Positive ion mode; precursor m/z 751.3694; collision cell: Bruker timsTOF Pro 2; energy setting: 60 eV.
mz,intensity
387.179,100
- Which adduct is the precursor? [2M+Na]+
- what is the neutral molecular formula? C21H24N4O2
- Precursor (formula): C42H48N8NaO4+
- Peak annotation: 387.179 C21H24N4NaO2+
